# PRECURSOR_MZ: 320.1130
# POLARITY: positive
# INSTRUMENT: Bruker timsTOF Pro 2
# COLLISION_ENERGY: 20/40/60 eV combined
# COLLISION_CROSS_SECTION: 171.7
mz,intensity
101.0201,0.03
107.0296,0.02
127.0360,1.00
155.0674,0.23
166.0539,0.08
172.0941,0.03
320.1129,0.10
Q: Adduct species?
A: [M+H]+
Q: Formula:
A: C14H19F2NO3S
Q: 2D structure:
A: CCCS(=O)(=O)CC(=O)NCC(C)c1ccc(F)c(F)c1
Q: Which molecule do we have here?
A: N-[2-(3,4-difluorophenyl)propyl]-2-(propane-1-sulfonyl)acetamide
